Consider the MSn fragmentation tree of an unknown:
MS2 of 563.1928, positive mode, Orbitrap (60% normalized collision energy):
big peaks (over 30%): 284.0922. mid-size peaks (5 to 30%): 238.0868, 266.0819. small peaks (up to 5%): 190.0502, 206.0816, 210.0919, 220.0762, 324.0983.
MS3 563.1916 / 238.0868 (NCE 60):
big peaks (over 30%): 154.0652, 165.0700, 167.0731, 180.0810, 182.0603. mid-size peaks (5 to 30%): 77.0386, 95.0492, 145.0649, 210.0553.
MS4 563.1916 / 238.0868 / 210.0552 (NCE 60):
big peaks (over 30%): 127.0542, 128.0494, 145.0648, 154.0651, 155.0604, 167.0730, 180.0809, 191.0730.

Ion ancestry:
C32H27N4O6+, minus C17H15N3O4 gives C15H12NO2+, minus C2H4 gives C13H8NO2+
ADDUCT	[M+H]+
FORMULA	C32H26N4O6
SMILES	COc1cc2nccc(Oc3ccc(NC(=O)c4cc5c(n(-c6ccccc6)c4=O)CCCC5=O)nc3)c2cc1OC
